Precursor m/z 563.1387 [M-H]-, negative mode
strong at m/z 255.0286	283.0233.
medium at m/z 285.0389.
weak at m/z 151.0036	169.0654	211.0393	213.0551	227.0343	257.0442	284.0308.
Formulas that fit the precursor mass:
C15H34Cl2N4O14 (+2.0 ppm), C31H21F5N2O3 (-2.2 ppm), C26H28Cl2F2N6S (+3.3 ppm), C26H28O14 (-3.4 ppm), C26H36Cl2FO4PS (+4.7 ppm); 380 CHNOPSFCl formulas within 5 ppm
Elemental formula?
C26H28O14
Identify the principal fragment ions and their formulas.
285.0389 C15H9O6-; 283.0233 C15H7O6-; 255.0286 C14H7O5-
Name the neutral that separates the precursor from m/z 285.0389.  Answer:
C11H18O8
Structural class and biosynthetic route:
Shikimates and Phenylpropanoids; Flavonoids
Substance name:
Kaenpferol 3-xyloside 7-rhamnoside
What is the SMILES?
CC1OC(Oc2cc(O)c3c(=O)c(OC4OCC(O)C(O)C4O)c(-c4ccc(O)cc4)oc3c2)C(O)C(O)C1O
MS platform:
Orbitrap ID-X
Which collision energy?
60% (normalized)
